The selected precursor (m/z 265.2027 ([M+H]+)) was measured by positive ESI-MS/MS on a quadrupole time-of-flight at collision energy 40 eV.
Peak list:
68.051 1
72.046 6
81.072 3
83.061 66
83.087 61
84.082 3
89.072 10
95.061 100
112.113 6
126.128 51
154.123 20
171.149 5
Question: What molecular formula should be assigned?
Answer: C14H24N4O
Question: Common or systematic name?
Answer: 1-cyclohexyl-1-ethyl-3-[(3-methyl-1H-pyrazol-4-yl)methyl]urea
Question: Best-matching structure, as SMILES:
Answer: C1CCCCC1N(CC)C(=O)NCc1c[nH]nc1C
